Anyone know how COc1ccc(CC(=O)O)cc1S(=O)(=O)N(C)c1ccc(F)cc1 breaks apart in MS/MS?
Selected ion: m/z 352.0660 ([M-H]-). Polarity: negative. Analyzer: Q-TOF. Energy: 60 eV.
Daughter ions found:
STRONG, > 30 %: [105.034 [C7H5O-], 119.050 [C8H7O-], 185.047]
MEDIUM, 5–30 %: [77.041, 124.057 [C7H7FN-], 142.042, 156.033, 157.040, 158.059, 159.063, 159.069]
WEAK, ≤ 5 %: [121.029 [C7H5O2-]]
